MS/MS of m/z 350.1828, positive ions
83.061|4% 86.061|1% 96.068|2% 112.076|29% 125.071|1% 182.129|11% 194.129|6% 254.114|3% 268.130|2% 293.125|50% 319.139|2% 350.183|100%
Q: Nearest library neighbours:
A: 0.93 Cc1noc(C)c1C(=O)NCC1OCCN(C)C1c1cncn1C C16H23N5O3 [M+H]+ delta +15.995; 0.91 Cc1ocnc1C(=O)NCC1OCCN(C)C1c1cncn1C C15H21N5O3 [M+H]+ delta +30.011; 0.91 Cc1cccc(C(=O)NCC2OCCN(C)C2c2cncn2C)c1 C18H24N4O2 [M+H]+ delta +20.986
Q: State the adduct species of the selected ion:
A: [M+H]+
Q: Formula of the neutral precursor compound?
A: C16H23N5O4
Q: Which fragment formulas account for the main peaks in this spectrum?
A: 293.125 C13H17N4O4+; 182.129 C9H16N3O+; 112.076 C6H10NO+
Q: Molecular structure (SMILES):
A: COCc1cc(C(=O)NCC2OCCN(C)C2c2cncn2C)no1
Q: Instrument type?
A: Bruker timsTOF Pro 2
Q: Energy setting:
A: 20 eV
Q: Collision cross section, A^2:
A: 180.1
